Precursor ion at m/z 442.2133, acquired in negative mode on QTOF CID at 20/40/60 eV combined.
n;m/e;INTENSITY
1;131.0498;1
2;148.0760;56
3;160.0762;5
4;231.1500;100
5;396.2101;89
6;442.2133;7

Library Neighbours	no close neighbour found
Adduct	[M+HCOO]-
Formula	C23H28FN3O2
Smiles	O=C(CCc1ccccc1)N1CCCN(C(=O)NCCc2ccc(F)cc2)CC1
